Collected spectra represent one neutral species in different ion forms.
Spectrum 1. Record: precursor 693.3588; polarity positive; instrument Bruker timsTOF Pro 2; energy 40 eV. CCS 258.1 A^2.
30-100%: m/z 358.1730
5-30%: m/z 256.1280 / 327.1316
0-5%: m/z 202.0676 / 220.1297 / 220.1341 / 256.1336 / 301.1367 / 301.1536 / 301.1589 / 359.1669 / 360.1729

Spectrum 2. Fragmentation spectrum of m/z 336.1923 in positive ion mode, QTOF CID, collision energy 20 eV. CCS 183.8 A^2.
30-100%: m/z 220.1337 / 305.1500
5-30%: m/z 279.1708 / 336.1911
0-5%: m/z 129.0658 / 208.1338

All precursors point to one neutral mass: 335.1848 from 693.3588 as [2M+Na]+, 335.1850 from 336.1923 as [M+H]+.
Q: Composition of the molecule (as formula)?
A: C17H25N3O4
Q: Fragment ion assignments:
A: from the [2M+Na]+ precursor, 358.1730 C17H25N3NaO4+, 327.1316 C16H20N2NaO4+
Q: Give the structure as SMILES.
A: CNC(=O)NC(=O)CCN1CCc2cc(OC)c(OC)cc2CC1
